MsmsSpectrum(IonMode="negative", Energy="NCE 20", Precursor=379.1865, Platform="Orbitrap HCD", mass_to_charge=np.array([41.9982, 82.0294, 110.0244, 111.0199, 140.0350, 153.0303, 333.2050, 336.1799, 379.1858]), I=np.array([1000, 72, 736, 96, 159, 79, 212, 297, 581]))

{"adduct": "[M-H]-", "candidate_formulas": "C13H29N6O5P (+0.2 ppm), C21H33O2PS (-0.3 ppm), C13H29FN8S2 (-0.8 ppm), C19H28N2O6 (-2.5 ppm); 29 CHNOPSFCl formulas within 5 ppm", "formula": "C19H28N2O6", "fragments": "336.1799 C18H26NO5-; 153.0303 C6H5N2O3-; 140.0350 C6H6NO3-; 111.0199 C4H3N2O2-; 110.0244 C5H4NO2-; 41.9982 CNO-", "diagnostic_ions": "41.9982 = cyanate", "class": "Pyrimidine nucleosides", "smiles": "CC(C)=CCCC(C)=CCOCC1OC(n2ccc(=O)[nH]c2=O)C(O)C1O", "name": "Simamycin"}
